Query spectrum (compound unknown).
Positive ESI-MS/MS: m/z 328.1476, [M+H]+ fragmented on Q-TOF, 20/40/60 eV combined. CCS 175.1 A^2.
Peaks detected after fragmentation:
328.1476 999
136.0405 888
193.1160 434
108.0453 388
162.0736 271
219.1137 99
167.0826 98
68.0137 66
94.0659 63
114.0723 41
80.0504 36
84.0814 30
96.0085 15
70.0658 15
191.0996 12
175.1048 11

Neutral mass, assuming [M+H]+: 328.1476 - 1.0073 = 327.1403 Da.
41 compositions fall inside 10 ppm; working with C15H19F2N3O3 (+2.7 ppm; RDBE 7).
Fragment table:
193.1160 C8H15F2N2O+, loss of C7H5NO2
162.0736 C7H10F2NO+, loss of C8H10N2O2
114.0723 C6H9FN+, loss of C9H11FN2O3
The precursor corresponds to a C15H19F2N3O3 species with structure N(C(=O)C(C)(F)F)C1CC(N(C)C(=O)c2conc2C2CC2)C1.
Because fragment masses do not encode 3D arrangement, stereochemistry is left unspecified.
